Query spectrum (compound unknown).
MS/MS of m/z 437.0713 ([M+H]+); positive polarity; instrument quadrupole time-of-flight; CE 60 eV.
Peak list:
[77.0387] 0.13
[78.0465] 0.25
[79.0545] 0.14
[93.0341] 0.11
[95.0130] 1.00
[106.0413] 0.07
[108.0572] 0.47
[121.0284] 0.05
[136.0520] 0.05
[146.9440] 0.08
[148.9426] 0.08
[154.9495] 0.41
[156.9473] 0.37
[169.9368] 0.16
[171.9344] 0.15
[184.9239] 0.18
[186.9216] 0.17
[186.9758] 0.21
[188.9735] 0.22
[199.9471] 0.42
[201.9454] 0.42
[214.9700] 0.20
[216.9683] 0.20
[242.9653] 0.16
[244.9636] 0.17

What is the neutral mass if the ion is [M+H]+? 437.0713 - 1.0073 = 436.0640 Da.
Elemental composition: C19H21BrN2O5, +1.5 ppm, RDBE 10.
Product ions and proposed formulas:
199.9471 C7H5BrO2+, loss of C12H17N2O3
186.9758 C7H8BrO+, loss of C12H14N2O4
154.9495 C6H4Br+, loss of C13H18N2O5
108.0572 C7H8O+, loss of C12H14BrN2O4
95.0130 C5H3O2+, loss of C14H19BrN2O3
Answer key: 4-bromo-N-[1-(furan-3-carbonyl)piperidin-4-yl]-3,5-dimethoxybenzamide (C19H21BrN2O5); SMILES COc1cc(C(=O)NC2CCN(C(=O)c3ccoc3)CC2)cc(OC)c1Br
